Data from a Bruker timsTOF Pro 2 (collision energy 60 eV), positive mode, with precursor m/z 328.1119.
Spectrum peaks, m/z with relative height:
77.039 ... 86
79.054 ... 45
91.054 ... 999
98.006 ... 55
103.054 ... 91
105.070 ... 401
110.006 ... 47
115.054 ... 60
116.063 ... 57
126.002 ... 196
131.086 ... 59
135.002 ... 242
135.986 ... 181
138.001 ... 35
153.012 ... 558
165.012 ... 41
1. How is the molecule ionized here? [M+H]+
2. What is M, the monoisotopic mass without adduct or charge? 327.1041
3. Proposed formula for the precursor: C17H18N3O2S+
4. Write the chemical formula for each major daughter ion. 153.012 C6H5N2OS+, 135.986 C6H2NOS+, 135.002 C6H3N2S+, 115.054 C9H7+, 105.070 C8H9+, 103.054 C8H7+, 91.054 C7H7+, 77.039 C6H5+
5. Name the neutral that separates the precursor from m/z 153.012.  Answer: C11H13NO
6. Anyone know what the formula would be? C17H17N3O2S
7. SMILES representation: CC(CNC(=O)Cn1cnc2ccsc2c1=O)c1ccccc1
